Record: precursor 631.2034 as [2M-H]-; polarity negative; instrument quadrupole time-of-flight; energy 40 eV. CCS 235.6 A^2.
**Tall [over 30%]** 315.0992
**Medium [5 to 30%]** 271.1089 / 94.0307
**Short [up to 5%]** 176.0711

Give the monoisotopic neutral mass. 316.1059. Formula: C16H16N2O5. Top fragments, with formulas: 315.0992 C16H15N2O5-; 271.1089 C15H15N2O3-; 176.0711 C10H10NO2-; 94.0307 C5H4NO-. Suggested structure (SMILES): OC(=O)C1CCCN1C(=O)c1ccc(Cn2ccccc2=O)o1.
